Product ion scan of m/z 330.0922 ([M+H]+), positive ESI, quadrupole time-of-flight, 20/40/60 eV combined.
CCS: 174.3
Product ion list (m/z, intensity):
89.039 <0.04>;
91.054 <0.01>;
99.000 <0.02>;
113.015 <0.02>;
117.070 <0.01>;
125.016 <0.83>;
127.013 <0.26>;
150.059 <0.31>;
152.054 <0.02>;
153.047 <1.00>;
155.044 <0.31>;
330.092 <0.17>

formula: C15H20ClNO3S
smiles: CCS(=O)(=O)C1CN(C(=O)C(C)(C)c2cccc(Cl)c2)C1
